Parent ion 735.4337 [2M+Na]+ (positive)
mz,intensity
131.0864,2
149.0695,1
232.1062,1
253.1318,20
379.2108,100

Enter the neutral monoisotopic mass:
356.2212
Molecular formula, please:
C20H28N4O2
Which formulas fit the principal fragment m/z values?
379.2108 C20H28N4NaO2+; 253.1318 C14H18N2NaO+
Structure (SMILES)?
C1CC1C(NC(=O)NC(C)(C)c1noc(C(C)(C)C)n1)c1ccccc1
Instrument:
Bruker timsTOF Pro 2
Energy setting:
60 eV
Collision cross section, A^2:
276.7
